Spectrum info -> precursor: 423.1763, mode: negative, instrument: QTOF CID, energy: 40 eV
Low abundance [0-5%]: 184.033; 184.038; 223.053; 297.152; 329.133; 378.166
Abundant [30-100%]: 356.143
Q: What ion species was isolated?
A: [M+Cl]-
Q: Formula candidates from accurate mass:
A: C23H32O3S (-0.8 ppm), C21H26F2N4O (-1.5 ppm), C14H32N2O10 (+3.1 ppm); 68 CHNOPSFCl formulas within 10 ppm
Q: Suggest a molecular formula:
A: C21H26F2N4O
Q: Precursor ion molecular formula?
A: C21H26ClF2N4O-
Q: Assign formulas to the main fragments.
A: 356.143 C19H18F2N4O-; 297.152 C17H18FN4-
Q: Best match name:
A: 5-cyclopropyl-N-[1-(2,4-difluorophenyl)pyrrolidin-3-yl]-1-(2-methylpropyl)-1H-pyrazole-4-carboxamide
Q: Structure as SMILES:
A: CC(C)Cn1ncc(C(=O)NC2CCN(c3ccc(F)cc3F)C2)c1C1CC1
